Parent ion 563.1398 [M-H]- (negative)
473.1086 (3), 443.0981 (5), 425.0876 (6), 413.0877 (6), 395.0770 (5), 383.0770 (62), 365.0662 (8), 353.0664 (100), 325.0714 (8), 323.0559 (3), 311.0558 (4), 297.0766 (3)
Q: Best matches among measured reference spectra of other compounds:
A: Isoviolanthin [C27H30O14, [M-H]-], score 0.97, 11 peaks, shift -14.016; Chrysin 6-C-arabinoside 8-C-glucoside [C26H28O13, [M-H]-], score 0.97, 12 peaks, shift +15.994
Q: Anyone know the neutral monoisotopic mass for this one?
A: 564.1479
Q: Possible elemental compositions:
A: C30H30FN2O2PS2 (+0.1 ppm), C21H33N4O8PS2 (-1.2 ppm), C26H28O14 (-1.5 ppm); 378 CHNOPSFCl formulas within 5 ppm
Q: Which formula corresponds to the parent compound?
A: C26H28O14
Q: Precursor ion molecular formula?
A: C26H27O14-
Q: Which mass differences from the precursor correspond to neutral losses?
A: C6H12O6 (a hexose) to 383.0770
Q: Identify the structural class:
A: Flavonoids / Flavonoid glycosides
Q: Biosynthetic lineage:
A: Shikimates and Phenylpropanoids > Flavonoids > Flavones
Q: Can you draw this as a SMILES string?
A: OC1COC(c2c(O)c(C3OC(CO)C(O)C(O)C3O)c3oc(-c4ccc(O)cc4)cc(=O)c3c2O)C(O)C1O
Q: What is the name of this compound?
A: Vicenin-1
Q: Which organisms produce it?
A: Passiflora incarnata, Vicia faba, Vitex polygama and others
Q: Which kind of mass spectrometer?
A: Orbitrap ID-X
Q: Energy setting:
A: NCE 45%
